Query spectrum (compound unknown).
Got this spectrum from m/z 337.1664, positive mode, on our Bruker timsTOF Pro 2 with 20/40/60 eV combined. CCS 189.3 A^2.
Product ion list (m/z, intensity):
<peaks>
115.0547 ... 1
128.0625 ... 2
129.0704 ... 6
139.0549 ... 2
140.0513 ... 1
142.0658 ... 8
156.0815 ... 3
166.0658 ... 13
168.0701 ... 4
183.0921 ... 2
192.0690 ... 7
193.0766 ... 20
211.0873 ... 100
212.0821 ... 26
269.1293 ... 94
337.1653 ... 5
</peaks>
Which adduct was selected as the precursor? [M+H]+
From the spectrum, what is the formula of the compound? C19H20N4O2
Structure, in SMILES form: c1cn(CC(C)NC(=O)c2ccc(-c3cccc(C)c3)[nH]c2=O)cn1
Name: N-[1-(1H-imidazol-1-yl)propan-2-yl]-6-(3-methylphenyl)-2-oxo-1,2-dihydropyridine-3-carboxamide
